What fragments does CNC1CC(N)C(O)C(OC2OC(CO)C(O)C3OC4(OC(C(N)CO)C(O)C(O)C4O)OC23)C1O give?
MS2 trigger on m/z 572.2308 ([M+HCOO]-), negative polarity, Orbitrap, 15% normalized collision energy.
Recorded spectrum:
- abundant [over 30%]: 526.2233 [C20H36N3O13-]
- less abundant [5 to 30%]: 206.0659
